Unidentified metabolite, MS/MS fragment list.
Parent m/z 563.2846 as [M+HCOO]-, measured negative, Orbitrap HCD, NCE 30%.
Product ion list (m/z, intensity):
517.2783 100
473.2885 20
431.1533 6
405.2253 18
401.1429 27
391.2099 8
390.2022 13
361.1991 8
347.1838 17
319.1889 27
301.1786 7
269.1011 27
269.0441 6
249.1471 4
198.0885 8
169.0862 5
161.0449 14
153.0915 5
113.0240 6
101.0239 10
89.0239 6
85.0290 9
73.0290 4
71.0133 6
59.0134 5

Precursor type [M+HCOO]-; M(neutral) = 563.2846 - 44.9982 = 518.2864 Da.
Even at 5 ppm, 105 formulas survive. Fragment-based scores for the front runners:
C28H45F3OS2 0.0 ppm, 97%
C30H43FO4S -0.4 ppm, 97%
C26H34N10O2 -0.4 ppm, 98%
C28H37F3N4O2 -0.9 ppm, 95%
C29H42O8 -3.0 ppm, 96%
Candidate C29H42O8 preferred (-3.0 ppm, RDBE 9); candidates such as C26H34N10O2 achieve the same coverage only with more heteroatom kinds.
Key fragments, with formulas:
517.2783 C29H41O8-, loss of formic acid from the adduct (CH2O2)
473.2885 C28H41O6-, loss of C2H2O4
405.2253 C23H33O6-, loss of C7H10O4
390.2022 C22H30O6-, loss of C8H13O4
361.1991 C21H29O5-, loss of C9H14O5
347.1838 C20H27O5-, loss of C10H16O5
319.1889 C19H27O4-, loss of C11H16O6
198.0885 C10H14O4-, loss of C20H29O6
85.0290 C4H5O2-, loss of C26H38O8
Annotation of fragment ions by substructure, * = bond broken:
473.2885 *C(C)C(CC(=O)C(C)(O)C1CCC2(O)C3=CC(=O)C4CC(O)C(O)CC4(C)C3CCC12C)C(*)C
405.2253 *CC(=O)C(C)(O)C1CCC2(O)C3=CC(=O)C4CC(O)C(O)CC4(C)C3CCC12C
390.2022 *C(=O)C(C)(O)C1CCC2(O)C3=CC(=O)C4CC(O)C(O)CC4(C)C3CCC12C
361.1991 *C(C)(O)C1CCC2(O)C3=CC(=O)C4CC(O)C(O)CC4(C)C3CCC12C
Biosynthetic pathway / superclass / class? Terpenoids > Steroids
Primary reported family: Lamiaceae
These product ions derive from CC1OC(=O)C(C)C1CC(=O)C(C)(O)C1CCC2(O)C3=CC(=O)C4CC(O)C(O)CC4(C)C3CCC12C, molecular formula C29H42O8.
